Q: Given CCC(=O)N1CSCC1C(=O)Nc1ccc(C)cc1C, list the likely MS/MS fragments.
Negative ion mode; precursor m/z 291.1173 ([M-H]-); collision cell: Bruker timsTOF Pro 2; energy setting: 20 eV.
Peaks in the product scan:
112.0408	2.2% "C5H6NO2-";
120.0817	2.7% "C8H10N-";
170.0288	2.6% "C7H8NO2S-";
175.0879	4.3% "C10H11N2O-";
176.1088	3.6% "C11H14NO-";
189.1034	100.0% "C11H13N2O-";
201.1030	12.0% "C12H13N2O-";
206.0646	37.4% "C11H12NOS-";
235.0913	93.0% "C12H15N2OS-";
291.1171	26.2% "C15H19N2O2S-"
CCS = 182.3
